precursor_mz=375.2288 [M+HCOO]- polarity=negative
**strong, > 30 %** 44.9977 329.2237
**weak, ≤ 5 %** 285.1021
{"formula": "C20H30N2O2", "smiles": "CCN(CC)CC1CCN(C(=O)C2CC2c2cccc(O)c2)CC1", "instrument": "Orbitrap ID-X", "collision_energy": "NCE 15"}
